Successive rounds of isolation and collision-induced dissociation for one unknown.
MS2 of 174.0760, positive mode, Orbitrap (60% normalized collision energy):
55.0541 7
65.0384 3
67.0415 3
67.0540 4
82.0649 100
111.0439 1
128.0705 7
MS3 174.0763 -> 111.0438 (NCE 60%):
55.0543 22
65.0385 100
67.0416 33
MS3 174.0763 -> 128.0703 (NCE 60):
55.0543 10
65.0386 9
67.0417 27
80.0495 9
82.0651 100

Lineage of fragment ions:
C7H12NO4+ -(CH5NO2)-> C6H7O2+
C7H12NO4+ -(CH2O2)-> C6H10NO2+
ADDUCT	[M+H]+
FORMULA	C7H11NO4
CLASS	Carboxylic acids and derivatives / Amino acids, peptides, and analogues
SMILES	NC1(C(=O)O)CCC(C(=O)O)C1
NAME	trans-ACPD
